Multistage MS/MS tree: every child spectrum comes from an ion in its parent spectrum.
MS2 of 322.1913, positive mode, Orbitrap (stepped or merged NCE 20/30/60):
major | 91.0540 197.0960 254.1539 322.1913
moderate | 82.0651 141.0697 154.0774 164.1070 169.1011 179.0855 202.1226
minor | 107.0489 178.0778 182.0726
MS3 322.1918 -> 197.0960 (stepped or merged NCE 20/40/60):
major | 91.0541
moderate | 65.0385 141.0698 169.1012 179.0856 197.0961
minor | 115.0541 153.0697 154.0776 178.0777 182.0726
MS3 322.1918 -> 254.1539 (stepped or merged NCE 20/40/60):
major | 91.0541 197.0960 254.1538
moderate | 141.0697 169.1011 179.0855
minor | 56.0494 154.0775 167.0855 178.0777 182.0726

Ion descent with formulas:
C20H24N3O+ -(C6H11N3)-> C14H13O+
C20H24N3O+ -(C3H4N2)-> C17H20NO+
Precursor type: [M+H]+. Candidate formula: C20H23N3O. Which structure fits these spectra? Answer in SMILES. c1ccc(COc2cccc(CNCCCn3ccnc3)c2)cc1.
